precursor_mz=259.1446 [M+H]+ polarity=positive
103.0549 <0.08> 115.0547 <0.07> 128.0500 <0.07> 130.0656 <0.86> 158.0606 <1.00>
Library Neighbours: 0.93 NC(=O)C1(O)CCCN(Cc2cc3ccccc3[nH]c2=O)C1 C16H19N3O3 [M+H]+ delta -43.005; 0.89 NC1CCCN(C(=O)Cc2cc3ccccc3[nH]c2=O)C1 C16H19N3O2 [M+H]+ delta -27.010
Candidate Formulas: C15H18N2O2 (+1.9 ppm), C10H18F4N2O (+7.0 ppm), C8H15FN8O (+7.9 ppm); 13 CHNOPSFCl formulas within 10 ppm
Formula: C15H18N2O2
Smiles: c1ccc2cc(CNC3CCCOC3)c(O)nc2c1
Instrument: Bruker timsTOF Pro 2
Collision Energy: 40 eV
Ccs: 159.8
